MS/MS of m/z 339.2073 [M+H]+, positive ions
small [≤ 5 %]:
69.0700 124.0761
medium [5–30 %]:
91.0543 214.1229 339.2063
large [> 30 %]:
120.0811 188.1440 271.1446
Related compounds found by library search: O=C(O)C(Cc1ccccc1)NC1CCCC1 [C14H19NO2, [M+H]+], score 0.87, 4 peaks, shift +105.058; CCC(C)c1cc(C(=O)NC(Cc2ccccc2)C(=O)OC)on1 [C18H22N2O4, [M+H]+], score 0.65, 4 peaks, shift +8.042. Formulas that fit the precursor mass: C21H26N2O2 (+1.8 ppm), C16H32FO4P (-6.5 ppm), C17H32ClFO3 (-7.0 ppm); 29 CHNOPSFCl formulas within 10 ppm. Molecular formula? C21H26N2O2. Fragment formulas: 271.1446 C16H19N2O2+; 214.1229 C14H16NO+; 188.1440 C13H18N+; 124.0761 C7H10NO+; 120.0811 C8H10N+; 91.0543 C7H7+. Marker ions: 91.0543 = benzyl/tropylium. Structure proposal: COc1ccccc1NC(=O)CN(Cc1ccccc1)C(C)C1CC1. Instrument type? Bruker timsTOF Pro 2. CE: 20 eV. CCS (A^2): 185.7.
